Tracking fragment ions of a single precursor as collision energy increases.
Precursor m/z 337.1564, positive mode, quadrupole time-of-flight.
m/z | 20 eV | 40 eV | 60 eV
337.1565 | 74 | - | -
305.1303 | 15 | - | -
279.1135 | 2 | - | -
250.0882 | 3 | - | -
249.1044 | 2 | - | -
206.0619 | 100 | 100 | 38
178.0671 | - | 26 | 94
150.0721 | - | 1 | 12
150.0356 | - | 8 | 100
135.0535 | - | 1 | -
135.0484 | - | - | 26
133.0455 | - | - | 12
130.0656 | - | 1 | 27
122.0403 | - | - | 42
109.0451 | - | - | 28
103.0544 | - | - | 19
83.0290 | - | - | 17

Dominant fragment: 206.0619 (C11H9FNO2+) at low energy, 150.0356 (C8H5FNO+) at high energy.
- Which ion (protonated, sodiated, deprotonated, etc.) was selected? [M+H]+
- Assign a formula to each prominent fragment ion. 305.1303 C16H18FN2O3+, 206.0619 C11H9FNO2+, 178.0671 C10H9FNO+, 150.0721 C9H9FN+, 150.0356 C8H5FNO+, 135.0484 C8H6FN+, 133.0455 C9H6F+, 130.0656 C9H8N+
- Based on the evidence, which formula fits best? C17H21FN2O4
- Propose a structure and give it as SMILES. COCC1CN(C(=O)c2cc(N3CCCC3=O)ccc2F)CCO1
